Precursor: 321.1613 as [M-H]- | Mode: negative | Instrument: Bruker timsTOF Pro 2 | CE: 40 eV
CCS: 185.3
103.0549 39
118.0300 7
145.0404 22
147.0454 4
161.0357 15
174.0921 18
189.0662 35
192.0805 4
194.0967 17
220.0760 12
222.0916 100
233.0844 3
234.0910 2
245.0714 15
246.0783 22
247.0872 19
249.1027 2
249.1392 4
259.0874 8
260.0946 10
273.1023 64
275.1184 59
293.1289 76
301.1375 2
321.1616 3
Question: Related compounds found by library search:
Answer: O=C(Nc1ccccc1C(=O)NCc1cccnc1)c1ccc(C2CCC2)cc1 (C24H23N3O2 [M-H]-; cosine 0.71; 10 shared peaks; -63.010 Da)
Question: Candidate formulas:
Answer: C12H24ClFN6O (+0.5 ppm), C20H22N2O2 (+1.4 ppm), C10H23FN8OS (-4.3 ppm), C15H22F4N2O (+5.4 ppm), C13H19FN8O (+6.2 ppm); 28 CHNOPSFCl formulas within 10 ppm
Question: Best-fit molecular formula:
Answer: C20H22N2O2
Question: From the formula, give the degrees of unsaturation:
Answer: 11
Question: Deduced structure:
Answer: CCNC(=O)c1ccccc1NC(=O)c1ccc(C2CCC2)cc1
